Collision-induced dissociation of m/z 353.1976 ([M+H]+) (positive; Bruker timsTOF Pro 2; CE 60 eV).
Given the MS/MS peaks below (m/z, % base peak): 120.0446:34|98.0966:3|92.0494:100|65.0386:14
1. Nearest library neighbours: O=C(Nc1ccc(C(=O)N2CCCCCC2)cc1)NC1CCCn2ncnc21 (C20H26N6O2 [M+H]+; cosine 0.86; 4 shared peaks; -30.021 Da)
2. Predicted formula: C20H24N4O2
3. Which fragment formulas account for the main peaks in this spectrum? 120.0446 C7H6NO+, 92.0494 C6H6N+, 65.0386 C5H5+
4. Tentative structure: Cc1ccncc1C(=O)NCCC1CCN(C(=O)c2cnccc2C)C1
